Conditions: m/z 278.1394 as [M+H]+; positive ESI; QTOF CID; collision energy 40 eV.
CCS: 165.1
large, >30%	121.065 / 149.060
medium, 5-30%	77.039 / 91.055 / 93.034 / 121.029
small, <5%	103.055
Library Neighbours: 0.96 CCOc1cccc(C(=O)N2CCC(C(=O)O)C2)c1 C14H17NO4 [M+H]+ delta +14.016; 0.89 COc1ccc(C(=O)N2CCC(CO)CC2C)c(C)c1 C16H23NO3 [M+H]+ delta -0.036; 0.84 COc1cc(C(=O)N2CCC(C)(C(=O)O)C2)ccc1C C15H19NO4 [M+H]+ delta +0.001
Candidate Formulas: C8H19N7O2S (+0.1 ppm), C15H19NO4 (+2.6 ppm), C13H21F2NOS (+3.4 ppm), C6H18F3N7S (+8.9 ppm); 16 CHNOPSFCl formulas within 10 ppm
Formula: C15H19NO4
Fragments: 149.060 C9H9O2+; 121.065 C8H9O+; 121.029 C7H5O2+; 103.055 C8H7+; 93.034 C6H5O+; 91.055 C7H7+; 77.039 C6H5+
Diagnostic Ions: 77.039 = phenyl
Groups: carboxylic acid; amide; benzene ring; pyrrolidine
Smiles: CCOc1cccc(C(=O)N2CCC(C)(C(=O)O)C2)c1
